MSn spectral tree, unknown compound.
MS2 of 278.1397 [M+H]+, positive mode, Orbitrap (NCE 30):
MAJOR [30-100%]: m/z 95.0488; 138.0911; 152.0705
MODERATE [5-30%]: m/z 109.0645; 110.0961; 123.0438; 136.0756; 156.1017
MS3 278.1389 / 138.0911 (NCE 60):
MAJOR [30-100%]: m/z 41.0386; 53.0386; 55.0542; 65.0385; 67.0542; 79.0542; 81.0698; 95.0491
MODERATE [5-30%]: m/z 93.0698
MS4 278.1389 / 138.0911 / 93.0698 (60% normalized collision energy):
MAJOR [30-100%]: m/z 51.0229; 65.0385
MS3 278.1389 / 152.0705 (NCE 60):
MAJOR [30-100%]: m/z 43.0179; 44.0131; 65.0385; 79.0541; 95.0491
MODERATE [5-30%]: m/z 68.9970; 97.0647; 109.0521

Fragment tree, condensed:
C15H20NO4+, minus C7H8O3 gives C8H12NO+, minus CH3NO gives C7H9+
C15H20NO4+, minus C7H10O2 gives C8H10NO2+
Formula: C15H19NO4
Smiles: Cc1ccc(CC(=O)N2CCC3(CC2)CC3C(=O)O)o1
